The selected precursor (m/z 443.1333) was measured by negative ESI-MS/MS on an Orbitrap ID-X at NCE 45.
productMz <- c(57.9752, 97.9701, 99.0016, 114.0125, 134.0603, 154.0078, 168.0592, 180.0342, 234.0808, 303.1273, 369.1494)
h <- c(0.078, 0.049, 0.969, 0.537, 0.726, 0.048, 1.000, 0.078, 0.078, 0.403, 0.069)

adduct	[M-H]-
formula	C20H24N6O2S2
groups	amide; thioether; benzene ring; thiazole
smiles	Cc1cccc(C(=O)NC(c2nnc(SCC(=O)Nc3nccs3)n2C)C(C)C)c1
